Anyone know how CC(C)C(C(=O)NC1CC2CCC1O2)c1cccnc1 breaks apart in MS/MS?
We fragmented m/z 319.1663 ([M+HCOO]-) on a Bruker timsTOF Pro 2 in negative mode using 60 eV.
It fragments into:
Big peaks: 118.0660 [C8H8N-] | Mid-size peaks: 116.0504 [C8H6N-],134.0980 [C9H12N-],102.0367 [C7H4N-]
